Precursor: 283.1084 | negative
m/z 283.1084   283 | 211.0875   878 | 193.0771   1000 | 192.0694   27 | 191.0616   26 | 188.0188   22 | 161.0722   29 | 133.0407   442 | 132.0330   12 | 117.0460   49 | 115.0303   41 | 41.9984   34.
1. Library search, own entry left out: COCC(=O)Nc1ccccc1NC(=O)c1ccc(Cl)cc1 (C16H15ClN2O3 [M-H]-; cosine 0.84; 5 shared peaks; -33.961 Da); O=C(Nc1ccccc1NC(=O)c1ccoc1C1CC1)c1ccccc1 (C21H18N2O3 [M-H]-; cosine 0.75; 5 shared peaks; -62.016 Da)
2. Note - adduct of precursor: [M-H]-
3. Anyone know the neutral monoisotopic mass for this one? 284.1161
4. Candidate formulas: C8H20N4O5S (+0.8 ppm), C16H16N2O3 (-1.5 ppm), C11H17ClN6O (+1.5 ppm), C9H16N8OS (-3.9 ppm), C9H13FN8O2 (+4.0 ppm); 17 CHNOPSFCl formulas within 5 ppm
5. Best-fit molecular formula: C16H16N2O3
6. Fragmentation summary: 211.0875 C13H11N2O-; 193.0771 C13H9N2-; 133.0407 C7H5N2O-; 117.0460 C7H5N2-; 115.0303 C7H3N2-
7. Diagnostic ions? 41.9984 = cyanate
8. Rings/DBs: 10
9. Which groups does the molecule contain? amide, methoxy, benzene ring
10. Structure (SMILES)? COCC(=O)Nc1ccccc1NC(=O)c1ccccc1
11. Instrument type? Orbitrap ID-X, MSn scans merged into one pseudo-MS2
12. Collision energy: stepped or merged NCE 20/30/40/60
